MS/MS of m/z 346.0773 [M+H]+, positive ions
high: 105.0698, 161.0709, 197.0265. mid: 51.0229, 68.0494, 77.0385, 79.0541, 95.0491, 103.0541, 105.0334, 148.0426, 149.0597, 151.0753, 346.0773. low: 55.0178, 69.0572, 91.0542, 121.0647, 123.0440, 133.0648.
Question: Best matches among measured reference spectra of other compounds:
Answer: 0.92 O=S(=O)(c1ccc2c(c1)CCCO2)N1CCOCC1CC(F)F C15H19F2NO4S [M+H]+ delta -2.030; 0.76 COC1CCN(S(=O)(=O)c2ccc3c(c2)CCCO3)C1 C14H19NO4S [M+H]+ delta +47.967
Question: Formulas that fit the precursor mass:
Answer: C14H19NO5S2 (-1.3 ppm), C10H7F4N9O (-2.7 ppm), C12H11ClF3N7 (-4.7 ppm); 44 CHNOPSFCl formulas within 5 ppm
Question: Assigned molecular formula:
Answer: C14H19NO5S2
Question: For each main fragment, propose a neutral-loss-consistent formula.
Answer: 197.0265 C9H9O3S+, 105.0698 C8H9+, 79.0541 C6H7+
Question: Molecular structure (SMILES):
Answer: CS(=O)(=O)C1CCN(S(=O)(=O)c2ccc3c(c2)CCCO3)C1
Question: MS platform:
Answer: Orbitrap ID-X, MSn scans merged into one pseudo-MS2
Question: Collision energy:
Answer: NCE 20/30/40/60 merged
